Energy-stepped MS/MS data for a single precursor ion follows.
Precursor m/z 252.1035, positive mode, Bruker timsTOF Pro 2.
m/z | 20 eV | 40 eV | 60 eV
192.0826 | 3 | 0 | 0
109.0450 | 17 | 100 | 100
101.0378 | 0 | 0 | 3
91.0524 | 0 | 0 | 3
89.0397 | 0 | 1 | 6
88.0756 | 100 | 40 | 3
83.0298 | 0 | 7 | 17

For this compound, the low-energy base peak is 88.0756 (C4H10NO+) and the high-energy base peak is 109.0450 (C7H6F+).
Adduct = [M+H-NH3]+
Formula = C13H17FN2O3
Smiles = N(CCOC)(CC(N)=O)C(=O)Cc1ccc(F)cc1
Name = 2-[2-(4-fluorophenyl)-N-(2-methoxyethyl)acetamido]acetamide
